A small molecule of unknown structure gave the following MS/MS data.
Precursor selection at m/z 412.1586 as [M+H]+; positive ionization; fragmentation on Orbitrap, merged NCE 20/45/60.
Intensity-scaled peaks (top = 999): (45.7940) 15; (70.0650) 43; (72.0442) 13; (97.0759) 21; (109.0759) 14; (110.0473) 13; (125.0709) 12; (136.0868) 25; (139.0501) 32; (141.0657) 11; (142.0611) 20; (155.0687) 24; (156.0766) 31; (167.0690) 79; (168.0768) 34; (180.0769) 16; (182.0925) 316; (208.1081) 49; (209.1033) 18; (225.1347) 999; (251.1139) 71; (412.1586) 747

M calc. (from [M+H]+): 412.1586 - 1.0073 = 411.1513 Da
For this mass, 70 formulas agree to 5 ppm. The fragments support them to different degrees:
C16H25N7O2S2 +0.5 ppm, 99%
C18H20F3N5O3 -1.2 ppm, 99%
C12H21F3N9O2P +1.3 ppm, 99%
C14H27FN5O4PS +1.9 ppm, 99%
C15H21N7O7 +2.6 ppm, 99%
C18H20F3N5O3 or C15H21N7O7? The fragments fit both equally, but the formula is C18H20F3N5O3 (-1.2 ppm, RDBE 10).
Consistent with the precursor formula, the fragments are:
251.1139 C11H15N4O3+, loss of C7H6F3N
225.1347 C10H17N4O2+, loss of C8H4F3NO
208.1081 C10H14N3O2+, loss of C8H7F3N2O
182.0925 C8H12N3O2+, loss of C10H9F3N2O
167.0690 C7H9N3O2+, loss of C11H12F3N2O
Structural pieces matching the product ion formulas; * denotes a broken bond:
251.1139 *C(=O)N1CCN(c2cc(OC)nc(OC)n2)CC1
225.1347 *N1CCN(c2cc(OC)nc(OC)n2)CC1
208.1081 *CCN(CC*)c1cc(OC)nc(OC)n1
Taken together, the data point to COc1cc(N2CCN(C(=O)Nc3cccc(C(F)(F)F)c3)CC2)nc(OC)n1 (C18H20F3N5O3).
